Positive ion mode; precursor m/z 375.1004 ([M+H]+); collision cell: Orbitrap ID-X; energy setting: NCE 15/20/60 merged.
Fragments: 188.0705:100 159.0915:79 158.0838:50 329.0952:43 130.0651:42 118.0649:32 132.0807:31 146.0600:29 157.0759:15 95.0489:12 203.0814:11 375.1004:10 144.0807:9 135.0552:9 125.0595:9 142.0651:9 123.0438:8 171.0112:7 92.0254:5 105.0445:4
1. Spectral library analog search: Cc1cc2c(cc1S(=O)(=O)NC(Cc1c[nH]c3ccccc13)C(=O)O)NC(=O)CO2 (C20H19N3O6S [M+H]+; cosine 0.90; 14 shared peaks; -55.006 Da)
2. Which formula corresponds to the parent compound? C18H18N2O5S
3. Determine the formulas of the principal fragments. 329.0952 C17H17N2O3S+, 188.0705 C11H10NO2+, 159.0915 C10H11N2+, 158.0838 C10H10N2+, 130.0651 C9H8N+
4. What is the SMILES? COc1ccc(S(=O)(=O)NC(Cc2c[nH]c3ccccc23)C(=O)O)cc1
